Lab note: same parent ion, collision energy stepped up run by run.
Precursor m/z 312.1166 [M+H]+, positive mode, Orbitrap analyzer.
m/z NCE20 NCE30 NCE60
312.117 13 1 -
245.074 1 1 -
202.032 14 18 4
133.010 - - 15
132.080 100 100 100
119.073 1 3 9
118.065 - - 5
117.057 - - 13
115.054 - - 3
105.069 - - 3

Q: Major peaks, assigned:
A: 132.080 C9H10N+; 117.057 C8H7N+
Q: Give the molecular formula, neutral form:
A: C17H17N3OS
Q: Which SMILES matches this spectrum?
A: Cc1sc(NC(=O)CN2CCc3ccccc32)c(C#N)c1C
